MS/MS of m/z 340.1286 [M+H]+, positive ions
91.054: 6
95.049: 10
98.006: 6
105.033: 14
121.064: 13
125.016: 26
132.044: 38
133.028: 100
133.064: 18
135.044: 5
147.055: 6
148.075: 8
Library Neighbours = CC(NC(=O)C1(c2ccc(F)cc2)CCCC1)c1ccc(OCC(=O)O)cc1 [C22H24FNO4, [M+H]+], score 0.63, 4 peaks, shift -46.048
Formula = C18H17N3O4
Groups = lactone, methoxy, urea, benzene ring
Smiles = COc1ccc(C(CC2OC(=O)c3ccccc32)=NNC(N)=O)cc1
Name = )(E)-)1-(4-methoxyphenyl)-2-(3-oxo-1H-2-benzofuran-1-yl)ethylidene(amino(urea
Instrument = Orbitrap ID-X
Collision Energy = NCE 60
